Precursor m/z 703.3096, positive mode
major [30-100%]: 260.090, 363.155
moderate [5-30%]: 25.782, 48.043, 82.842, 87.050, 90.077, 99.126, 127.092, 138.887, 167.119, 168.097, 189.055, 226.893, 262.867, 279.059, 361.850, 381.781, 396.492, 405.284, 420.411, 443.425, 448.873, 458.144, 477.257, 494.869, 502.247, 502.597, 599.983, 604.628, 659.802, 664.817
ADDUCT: [2M+Na]+
FORMULA: C17H22F2N2O3
PRECURSOR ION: C34H44F4N4NaO6+
SMILES: O=C(c1ccnc(OC2CCCCC2)c1)N1CCOC(C(F)F)C1
INSTRUMENT: Bruker timsTOF Pro 2
COLLISION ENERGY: 60 eV
CCS: 267.9
